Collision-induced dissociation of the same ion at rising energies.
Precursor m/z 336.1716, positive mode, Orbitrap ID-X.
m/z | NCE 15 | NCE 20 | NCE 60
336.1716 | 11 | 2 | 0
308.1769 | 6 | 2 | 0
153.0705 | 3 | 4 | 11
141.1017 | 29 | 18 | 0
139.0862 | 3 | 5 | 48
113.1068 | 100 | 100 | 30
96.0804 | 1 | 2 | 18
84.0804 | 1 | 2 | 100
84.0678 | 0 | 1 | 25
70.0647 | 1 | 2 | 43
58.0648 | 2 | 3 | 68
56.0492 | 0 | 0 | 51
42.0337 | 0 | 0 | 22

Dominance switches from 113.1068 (C6H13N2+) to 84.0804 (C5H10N+) across the collision energy range.
Question: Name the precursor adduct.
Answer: [M+H]+
Question: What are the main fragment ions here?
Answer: 153.0705 C9H10FO+; 141.1017 C7H13N2O+; 139.0862 C7H11N2O+; 113.1068 C6H13N2+; 96.0804 C6H10N+; 84.0804 C5H10N+; 84.0678 C4H8N2+; 70.0647 C4H8N+
Question: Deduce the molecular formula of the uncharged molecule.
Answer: C17H22FN3O3
Question: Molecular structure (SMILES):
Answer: COc1ccc(CCNC(=O)N2CCN(C3CC3)C(=O)C2)cc1F
